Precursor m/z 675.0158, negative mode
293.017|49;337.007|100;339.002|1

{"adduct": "[2M-H]-", "formula": "C14H11ClN2O4S", "instrument": "Bruker timsTOF Pro 2", "collision_energy": "20 eV", "ccs": "228.8"}
